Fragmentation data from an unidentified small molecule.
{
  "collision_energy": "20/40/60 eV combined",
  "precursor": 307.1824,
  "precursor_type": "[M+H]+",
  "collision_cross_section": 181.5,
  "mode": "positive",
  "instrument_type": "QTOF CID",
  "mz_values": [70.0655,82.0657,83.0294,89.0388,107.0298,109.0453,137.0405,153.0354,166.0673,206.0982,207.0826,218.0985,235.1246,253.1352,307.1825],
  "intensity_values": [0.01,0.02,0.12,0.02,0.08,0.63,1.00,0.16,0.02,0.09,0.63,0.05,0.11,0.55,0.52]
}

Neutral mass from [M+H]+: 307.1824 - 1.0073 = 306.1751 Da.
Neutral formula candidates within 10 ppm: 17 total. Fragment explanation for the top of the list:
C17H23FN2O2 +2.5 ppm, 81%
C9H22N8O4 -4.2 ppm, 71%
C20H22N2O +6.2 ppm, 76%
C10H20F2N8O +7.5 ppm, 68%
m/z 109.0453: C7H6F+ (C17H23FN2O2); unassigned (C20H22N2O).
The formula C17H23FN2O2 best accounts for the observed fragments, at +2.5 ppm and RDBE 7.
Fragment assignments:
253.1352 C13H18FN2O2+, loss of C4H6
235.1246 C13H16FN2O+, loss of C4H8O
207.0826 C12H12FO2+, loss of C5H12N2
206.0982 C12H13FNO+, loss of C5H11NO
153.0354 C8H6FO2+, loss of C9H18N2
137.0405 C8H6FO+, loss of C9H18N2O
109.0453 C7H6F+, loss of C10H18N2O2; fluorobenzyl
Taken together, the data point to NCC1CCN(C(=O)c2ccc(F)c(COCC3CC3)c2)C1 (C17H23FN2O2).
